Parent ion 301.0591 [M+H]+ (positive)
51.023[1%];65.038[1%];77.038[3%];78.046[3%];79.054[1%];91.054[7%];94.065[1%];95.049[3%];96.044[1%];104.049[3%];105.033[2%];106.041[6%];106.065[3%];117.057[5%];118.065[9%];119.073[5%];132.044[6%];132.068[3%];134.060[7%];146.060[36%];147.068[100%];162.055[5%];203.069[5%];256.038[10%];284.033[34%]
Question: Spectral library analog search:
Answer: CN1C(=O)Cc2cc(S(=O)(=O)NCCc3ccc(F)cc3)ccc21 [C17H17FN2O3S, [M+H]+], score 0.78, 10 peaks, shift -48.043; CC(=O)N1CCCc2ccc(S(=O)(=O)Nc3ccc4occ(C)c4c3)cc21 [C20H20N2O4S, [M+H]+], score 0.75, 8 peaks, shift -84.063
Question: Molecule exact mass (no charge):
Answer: 300.0528
Question: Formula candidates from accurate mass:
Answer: C9H15F2N2O3PS (+3.1 ppm), C10H12N4O5S (-3.4 ppm), C9H18FN2O2PS2 (-4.4 ppm); 34 CHNOPSFCl formulas within 5 ppm
Question: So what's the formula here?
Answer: C10H12N4O5S
Question: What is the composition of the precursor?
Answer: C10H13N4O5S+
Question: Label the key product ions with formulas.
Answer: 284.033 C10H10N3O5S+, 256.038 C9H10N3O4S+, 147.068 C9H9NO+, 146.060 C9H8NO+, 118.065 C8H8N+
Question: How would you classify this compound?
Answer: Indoles and derivatives
Question: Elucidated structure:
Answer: CN1c2cc(O)c(N=NC(N)=O)cc2CC1S(=O)(=O)O
Question: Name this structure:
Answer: Carbazochrome sulfonic acid
Question: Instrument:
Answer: Orbitrap ID-X, MSn scans merged into one pseudo-MS2
Question: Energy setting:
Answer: merged NCE 15/20/40/60
